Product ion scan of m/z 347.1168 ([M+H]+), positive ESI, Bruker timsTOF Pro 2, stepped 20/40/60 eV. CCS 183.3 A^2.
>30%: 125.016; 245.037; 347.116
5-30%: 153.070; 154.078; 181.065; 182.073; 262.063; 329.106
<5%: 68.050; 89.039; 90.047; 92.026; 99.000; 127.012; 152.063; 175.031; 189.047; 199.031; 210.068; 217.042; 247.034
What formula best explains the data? C18H19ClN2O3
Annotated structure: O=C(NC1CNCC1O)c1cccc(OCc2cccc(Cl)c2)c1
